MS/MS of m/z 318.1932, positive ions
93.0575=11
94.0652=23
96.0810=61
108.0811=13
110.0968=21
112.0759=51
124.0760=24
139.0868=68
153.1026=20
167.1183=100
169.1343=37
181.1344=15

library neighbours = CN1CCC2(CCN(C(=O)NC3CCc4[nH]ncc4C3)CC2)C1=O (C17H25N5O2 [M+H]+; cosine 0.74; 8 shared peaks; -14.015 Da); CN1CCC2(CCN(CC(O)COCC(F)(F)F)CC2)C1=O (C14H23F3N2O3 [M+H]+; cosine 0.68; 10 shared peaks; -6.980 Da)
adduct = [M+H]+
formula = C16H23N5O2
fragments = 169.1343 C9H17N2O+; 167.1183 C9H15N2O+; 139.0868 C7H11N2O+; 112.0759 C6H10NO+; 96.0810 C6H10N+
name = 8-[2-(4-cyclopropyl-1H-1,2,3-triazol-1-yl)acetyl]-2-methyl-2,8-diazaspiro[4.5]decan-1-one
smiles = CN1CCC2(CCN(C(=O)Cn3cc(C4CC4)nn3)CC2)C1=O
instrument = Bruker timsTOF Pro 2
collision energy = 60 eV
ccs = 176.4
